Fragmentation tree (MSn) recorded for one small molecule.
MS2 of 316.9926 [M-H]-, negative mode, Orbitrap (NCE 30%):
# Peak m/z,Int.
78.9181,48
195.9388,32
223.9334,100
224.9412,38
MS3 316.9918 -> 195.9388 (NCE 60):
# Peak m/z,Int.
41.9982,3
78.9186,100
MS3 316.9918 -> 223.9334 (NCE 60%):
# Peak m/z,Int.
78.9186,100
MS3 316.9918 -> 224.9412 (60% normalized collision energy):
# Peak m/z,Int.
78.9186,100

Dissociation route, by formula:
C14H10BrN2O2- -(C7H7NO)-> C7H3BrNO-
Anyone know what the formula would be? C14H11BrN2O2
Write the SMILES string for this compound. c1(Br)ccc2c(c1)C(O)(Cc1ccccn1)C(=O)N2
